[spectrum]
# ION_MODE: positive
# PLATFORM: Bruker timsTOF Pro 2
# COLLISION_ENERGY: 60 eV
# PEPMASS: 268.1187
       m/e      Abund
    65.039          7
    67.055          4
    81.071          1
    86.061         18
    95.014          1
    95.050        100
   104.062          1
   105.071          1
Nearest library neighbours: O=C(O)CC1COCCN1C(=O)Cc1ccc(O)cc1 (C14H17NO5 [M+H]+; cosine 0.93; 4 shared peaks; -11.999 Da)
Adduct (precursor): [M+H]+
So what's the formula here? C13H17NO5
Fragment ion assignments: 95.050 C6H7O+, 86.061 C4H8NO+, 67.055 C5H7+, 65.039 C5H5+
Structure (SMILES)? Cc1ccc(CCC(=O)N2CCOC(C(=O)O)C2)o1
